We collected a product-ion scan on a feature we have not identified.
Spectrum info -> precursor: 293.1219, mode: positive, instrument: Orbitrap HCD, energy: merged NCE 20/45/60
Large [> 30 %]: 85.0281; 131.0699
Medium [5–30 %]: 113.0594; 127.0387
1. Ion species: [M+H]+
2. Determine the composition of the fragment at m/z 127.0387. C6H7O3+
3. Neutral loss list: C6H10O5 (an anhydrohexose) to 131.0699; C6H12O6 (a hexose) to 113.0594
4. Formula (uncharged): C12H20O8
5. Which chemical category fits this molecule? Fatty acyl glycosides
6. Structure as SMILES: C1(OC2C(=O)OCC2(C)C)OC(CO)C(O)C(O)C1O
7. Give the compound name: Pantoyl lactone glucoside
8. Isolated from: Lygodium japonicum
